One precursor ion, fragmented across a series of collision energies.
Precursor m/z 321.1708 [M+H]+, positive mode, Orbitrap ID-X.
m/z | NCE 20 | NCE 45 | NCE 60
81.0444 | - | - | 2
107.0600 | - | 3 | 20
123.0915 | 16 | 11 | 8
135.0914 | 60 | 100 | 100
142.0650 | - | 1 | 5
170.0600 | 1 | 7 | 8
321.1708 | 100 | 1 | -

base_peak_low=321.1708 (C19H21N4O+); base_peak_high=135.0914 (C8H11N2+)
From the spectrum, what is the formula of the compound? C19H20N4O
Proposed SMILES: O=C(NCc1cnn2c1CCCC2)c1ccc(-n2cccc2)cc1
